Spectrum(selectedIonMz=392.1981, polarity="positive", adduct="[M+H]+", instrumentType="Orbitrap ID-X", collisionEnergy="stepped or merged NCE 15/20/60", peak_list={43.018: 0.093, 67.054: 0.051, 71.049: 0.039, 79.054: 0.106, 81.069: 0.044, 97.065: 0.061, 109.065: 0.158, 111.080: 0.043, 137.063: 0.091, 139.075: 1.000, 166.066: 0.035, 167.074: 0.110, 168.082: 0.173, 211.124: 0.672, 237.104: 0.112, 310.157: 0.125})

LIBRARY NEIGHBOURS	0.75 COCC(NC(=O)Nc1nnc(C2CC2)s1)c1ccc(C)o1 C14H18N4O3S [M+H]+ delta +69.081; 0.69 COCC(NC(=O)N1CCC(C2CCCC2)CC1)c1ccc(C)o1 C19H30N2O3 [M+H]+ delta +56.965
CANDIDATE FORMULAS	C20H26FN3O4 (+0.2 ppm), C13H32ClFN5O3P (-1.8 ppm), C13H23F2N9O3 (+4.2 ppm), C10H27F2N9O3S (-4.4 ppm); 40 CHNOPSFCl formulas within 5 ppm
FORMULA	C20H26FN3O4
FRAGMENTS	310.157 C15H21FN3O3+; 211.124 C11H16FN2O+; 168.082 C9H11FNO+; 139.075 C8H11O2+; 109.065 C7H9O+
GROUPS	methoxy; aniline nitrogen; urea; benzene ring; piperazine; furan; aryl fluoride
SMILES	COCC(NC(=O)N1CCN(c2ccc(F)c(OC)c2)CC1)c1ccc(C)o1
